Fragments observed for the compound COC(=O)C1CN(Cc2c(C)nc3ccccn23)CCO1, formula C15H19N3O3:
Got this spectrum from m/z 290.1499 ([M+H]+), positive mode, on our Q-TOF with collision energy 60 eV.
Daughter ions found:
78.0345 231
98.0607 68
118.0536 130
131.0609 98
132.0684 66
133.0764 999
145.0764 322
Collision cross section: 163.7
